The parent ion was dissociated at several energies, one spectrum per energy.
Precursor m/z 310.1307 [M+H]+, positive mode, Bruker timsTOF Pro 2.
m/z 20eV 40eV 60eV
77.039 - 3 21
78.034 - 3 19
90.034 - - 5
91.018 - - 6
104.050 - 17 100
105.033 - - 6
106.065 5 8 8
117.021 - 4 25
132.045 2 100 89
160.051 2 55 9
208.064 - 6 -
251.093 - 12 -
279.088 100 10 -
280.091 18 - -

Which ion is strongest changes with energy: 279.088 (C15H11N4O2+) at the low end, 104.050 (C7H6N+) at the high end.
Fragments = 279.088 C15H11N4O2+; 251.093 C14H11N4O+; 160.051 C8H6N3O+; 132.045 C8H6NO+; 104.050 C7H6N+; 77.039 C6H5+
Formula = C16H15N5O2
Smiles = CNC(=O)c1cccc(NC(=O)c2ccc3c(c2)nnn3C)c1
